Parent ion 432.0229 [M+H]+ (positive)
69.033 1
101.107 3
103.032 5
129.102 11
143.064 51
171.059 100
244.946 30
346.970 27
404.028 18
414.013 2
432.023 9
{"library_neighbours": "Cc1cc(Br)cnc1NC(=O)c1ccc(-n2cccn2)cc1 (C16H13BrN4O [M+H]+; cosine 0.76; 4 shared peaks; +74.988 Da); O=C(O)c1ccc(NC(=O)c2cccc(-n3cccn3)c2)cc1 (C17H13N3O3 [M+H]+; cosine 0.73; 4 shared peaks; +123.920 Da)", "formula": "C15H18IN3O2S", "fragments": "404.028 C14H19IN3OS+, 346.970 C11H12IN2OS+, 244.946 C8H6IO+, 171.059 C7H11N2OS+, 143.064 C6H11N2S+", "neutral_losses": "CO (carbon monoxide) to 404.028", "rdbe": "8", "smiles": "CCC1C(=O)NCCN1C(=S)NC(=O)c1ccc(C)c(I)c1", "instrument": "Orbitrap ID-X", "collision_energy": "NCE 15"}
